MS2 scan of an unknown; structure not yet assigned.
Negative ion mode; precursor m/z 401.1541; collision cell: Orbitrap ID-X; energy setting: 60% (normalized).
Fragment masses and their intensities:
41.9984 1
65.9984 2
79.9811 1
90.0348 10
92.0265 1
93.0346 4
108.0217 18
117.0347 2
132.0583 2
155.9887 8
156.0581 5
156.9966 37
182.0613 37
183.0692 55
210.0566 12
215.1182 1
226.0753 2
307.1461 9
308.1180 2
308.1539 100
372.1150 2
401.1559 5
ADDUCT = [M-H]-
NEUTRAL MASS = 402.1613
PRECURSOR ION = C21H25N2O4S-
FRAGMENTS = 156.9966 C6H5O3S-; 156.0581 C11H8O-; 155.9887 C6H4O3S-; 93.0346 C6H5O-; 90.0348 C6H4N-
FORMULA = C21H26N2O4S
RDBE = 10
GROUPS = amide, aniline nitrogen, sulfonamide, benzene ring
SMILES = CCOc1ccc(S(=O)(=O)Nc2ccccc2C(=O)NC2CCCCC2)cc1
